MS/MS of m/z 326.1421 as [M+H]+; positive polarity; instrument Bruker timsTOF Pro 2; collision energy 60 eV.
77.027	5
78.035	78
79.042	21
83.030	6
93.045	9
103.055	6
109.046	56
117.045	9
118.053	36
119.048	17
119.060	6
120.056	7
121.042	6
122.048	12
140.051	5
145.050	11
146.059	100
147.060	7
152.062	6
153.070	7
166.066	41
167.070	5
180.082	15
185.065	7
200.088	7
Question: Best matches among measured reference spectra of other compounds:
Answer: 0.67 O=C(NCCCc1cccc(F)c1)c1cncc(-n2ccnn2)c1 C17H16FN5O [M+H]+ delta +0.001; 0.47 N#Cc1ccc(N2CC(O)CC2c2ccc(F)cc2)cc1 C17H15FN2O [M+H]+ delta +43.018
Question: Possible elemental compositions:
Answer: C17H16FN5O (+2.9 ppm), C9H20FN7O3S (+4.9 ppm), C13H25Cl2N3O2 (+7.5 ppm), C11H21ClFN5O3 (+9.6 ppm); 37 CHNOPSFCl formulas within 10 ppm
Question: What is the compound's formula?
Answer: C17H16FN5O
Question: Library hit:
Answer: N-[2-(4-fluorophenyl)propyl]-5-(1H-1,2,3-triazol-1-yl)pyridine-3-carboxamide
Question: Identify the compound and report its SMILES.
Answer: CC(CNC(=O)c1cncc(-n2ccnn2)c1)c1ccc(F)cc1
